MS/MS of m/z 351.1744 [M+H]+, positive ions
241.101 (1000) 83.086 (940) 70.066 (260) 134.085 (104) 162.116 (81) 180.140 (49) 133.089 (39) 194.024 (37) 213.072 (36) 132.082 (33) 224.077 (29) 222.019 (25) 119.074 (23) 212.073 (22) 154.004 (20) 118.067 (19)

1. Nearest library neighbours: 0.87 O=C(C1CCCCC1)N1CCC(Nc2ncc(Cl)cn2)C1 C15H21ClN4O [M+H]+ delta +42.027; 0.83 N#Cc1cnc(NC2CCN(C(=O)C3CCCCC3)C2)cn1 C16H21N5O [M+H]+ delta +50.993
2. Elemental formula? C18H26N2O3S
3. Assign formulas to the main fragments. 241.101 C11H17N2O2S+; 162.116 C10H14N2+; 134.085 C8H10N2+; 83.086 C6H11+; 70.066 C4H8N+
4. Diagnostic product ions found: 70.066 = pyrrolinium (proline/pyrrolidine immonium)
5. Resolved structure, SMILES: c1ccc(S(C)(=O)=O)c(NC2CCN(C(=O)C3CCCCC3)C2)c1
6. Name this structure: 1-cyclohexanecarbonyl-N-(2-methanesulfonylphenyl)pyrrolidin-3-amine
7. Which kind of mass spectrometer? Bruker timsTOF Pro 2
8. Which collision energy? 40 eV
9. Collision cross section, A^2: 177.1
